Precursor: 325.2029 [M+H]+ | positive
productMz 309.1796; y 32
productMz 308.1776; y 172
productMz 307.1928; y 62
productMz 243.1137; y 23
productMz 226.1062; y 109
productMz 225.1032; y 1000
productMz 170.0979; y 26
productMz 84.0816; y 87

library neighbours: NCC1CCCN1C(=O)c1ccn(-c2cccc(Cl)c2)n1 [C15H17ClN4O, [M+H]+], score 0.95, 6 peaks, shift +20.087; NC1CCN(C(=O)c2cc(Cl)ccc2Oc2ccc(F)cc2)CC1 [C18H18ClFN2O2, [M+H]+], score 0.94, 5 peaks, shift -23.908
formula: C19H24N4O
fragments: 308.1776 C19H22N3O+; 225.1032 C14H13N2O+; 84.0816 C5H10N+
neutral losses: H3N (ammonia) to 308.1776
rdbe: 10
smiles: Cc1ccccc1-n1nc(C(=O)N2CCCC2CN)c2c1CCC2
name: 1-{1-[1-(2-methylphenyl)-1H,4H,5H,6H-cyclopenta[c]pyrazole-3-carbonyl]pyrrolidin-2-yl}methanamine
instrument: Bruker timsTOF Pro 2
collision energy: 40 eV
ccs: 188.5
